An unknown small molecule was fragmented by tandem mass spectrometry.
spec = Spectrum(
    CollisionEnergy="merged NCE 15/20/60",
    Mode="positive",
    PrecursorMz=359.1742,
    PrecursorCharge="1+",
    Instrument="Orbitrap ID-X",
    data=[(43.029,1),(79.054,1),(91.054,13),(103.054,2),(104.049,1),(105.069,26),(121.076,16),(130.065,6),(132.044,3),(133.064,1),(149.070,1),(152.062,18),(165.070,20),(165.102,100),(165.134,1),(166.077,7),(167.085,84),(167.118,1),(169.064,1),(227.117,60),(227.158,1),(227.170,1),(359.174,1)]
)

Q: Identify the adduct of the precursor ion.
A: [M+H]+
Q: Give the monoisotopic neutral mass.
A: 358.1681
Q: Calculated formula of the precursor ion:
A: C23H23N2O2+
Q: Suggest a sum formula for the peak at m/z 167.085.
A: C13H11+
Q: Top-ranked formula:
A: C23H22N2O2
Q: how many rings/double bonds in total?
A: 14
Q: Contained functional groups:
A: amide, benzene ring
Q: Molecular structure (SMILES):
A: O=C(CCc1ccccc1)NNC(=O)C(c1ccccc1)c1ccccc1
